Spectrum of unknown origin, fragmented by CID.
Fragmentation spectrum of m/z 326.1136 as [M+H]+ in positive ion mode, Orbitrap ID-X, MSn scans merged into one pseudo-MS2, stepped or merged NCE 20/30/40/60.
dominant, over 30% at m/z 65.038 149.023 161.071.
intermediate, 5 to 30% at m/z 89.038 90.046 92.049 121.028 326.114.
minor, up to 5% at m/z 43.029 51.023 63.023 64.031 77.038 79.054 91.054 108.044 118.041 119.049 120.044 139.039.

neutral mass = 325.1063
diagnostic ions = 77.038 = phenyl
formula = C17H15N3O4
rdbe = 12
groups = amide, benzene ring, furan, pyrazole
smiles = Cn1nc(CNC(=O)c2ccc3c(c2)OCO3)cc1-c1ccco1
